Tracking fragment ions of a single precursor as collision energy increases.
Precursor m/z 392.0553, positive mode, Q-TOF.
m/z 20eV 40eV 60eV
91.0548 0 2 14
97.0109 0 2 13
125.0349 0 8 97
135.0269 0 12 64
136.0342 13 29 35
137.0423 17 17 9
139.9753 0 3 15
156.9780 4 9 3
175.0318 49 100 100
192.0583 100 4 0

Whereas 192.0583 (C6H8F2N3O2+) is the most intense fragment under gentle conditions, 175.0318 (C6H5F2N2O2+) prevails under harsh ones.
adduct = [M+H]+
fragments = 192.0583 C6H8F2N3O2+; 175.0318 C6H5F2N2O2+; 137.0423 C8H9S+; 135.0269 C8H7S+; 125.0349 C5H5N2O2+; 97.0109 C5H5S+
formula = C14H15F2N3O4S2
smiles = CC1CC(NC(=O)c2cc(OC(F)F)n(C)n2)c2ccsc2S1(=O)=O
